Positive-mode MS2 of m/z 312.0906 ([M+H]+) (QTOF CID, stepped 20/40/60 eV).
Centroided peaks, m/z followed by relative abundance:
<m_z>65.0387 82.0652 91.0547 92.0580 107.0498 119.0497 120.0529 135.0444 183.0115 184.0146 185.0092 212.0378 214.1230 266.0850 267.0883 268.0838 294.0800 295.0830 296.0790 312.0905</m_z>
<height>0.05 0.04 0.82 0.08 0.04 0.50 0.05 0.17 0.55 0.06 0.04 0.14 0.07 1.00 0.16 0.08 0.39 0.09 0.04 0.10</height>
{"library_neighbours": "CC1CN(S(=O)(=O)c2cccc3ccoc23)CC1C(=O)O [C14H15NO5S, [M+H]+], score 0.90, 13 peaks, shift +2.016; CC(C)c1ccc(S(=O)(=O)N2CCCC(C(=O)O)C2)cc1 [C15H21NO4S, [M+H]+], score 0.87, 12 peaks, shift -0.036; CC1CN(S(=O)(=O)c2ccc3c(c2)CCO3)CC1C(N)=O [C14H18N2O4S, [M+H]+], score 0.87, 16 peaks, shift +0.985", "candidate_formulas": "C11H18FNO6S (-1.8 ppm), C14H17NO5S (+1.9 ppm), C12H19F2NO2S2 (+2.6 ppm), C9H15ClF5N3O (+3.0 ppm); 53 CHNOPSFCl formulas within 10 ppm", "formula": "C14H17NO5S", "fragments": "294.0800 C14H16NO4S+, 266.0850 C13H16NO3S+, 183.0115 C8H7O3S+, 119.0497 C8H7O+, 91.0547 C7H7+", "diagnostic_ions": "91.0547 = benzyl/tropylium", "groups": "carboxylic acid; sulfonamide; benzene ring; piperidine", "name": "1-(2,3-dihydro-1-benzofuran-7-sulfonyl)piperidine-3-carboxylic acid", "smiles": "O=C(O)C1CCCN(S(=O)(=O)c2cccc3c2OCC3)C1"}
